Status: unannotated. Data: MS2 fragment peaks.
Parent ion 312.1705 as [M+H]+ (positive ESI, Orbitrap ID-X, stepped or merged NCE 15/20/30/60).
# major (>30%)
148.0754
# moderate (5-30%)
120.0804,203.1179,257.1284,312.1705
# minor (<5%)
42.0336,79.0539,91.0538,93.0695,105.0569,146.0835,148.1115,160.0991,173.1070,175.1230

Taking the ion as [M+H]+, the neutral mass is 312.1705 - 1.0073 = 311.1632 Da.
13 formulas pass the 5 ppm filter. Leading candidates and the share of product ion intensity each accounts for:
C18H21N3O2 -0.5 ppm, 99%
C8H19F2N9O2 +0.8 ppm, 95%
C15H22FN3O3 -4.2 ppm, 91%
C11H18FN9O +4.5 ppm, 92%
Fragment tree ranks C18H21N3O2 first (-0.5 ppm, RDBE 10).
Sub-formulas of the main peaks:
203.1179 C12H15N2O+, loss of C6H7NO
148.0754 C9H10NO+, loss of C9H12N2O
120.0804 C8H10N+, loss of C10H12N2O2
Bond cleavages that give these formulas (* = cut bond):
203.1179 *C1CN(C(=O)c2cccc(N(C)C)c2)C1
148.0754 *C(=O)c1cccc(N(C)C)c1
120.0804 *c1cccc(N(C)C)c1
Match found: C18H21N3O2 / Cc1cc(OC2CN(C(=O)c3cccc(N(C)C)c3)C2)ccn1
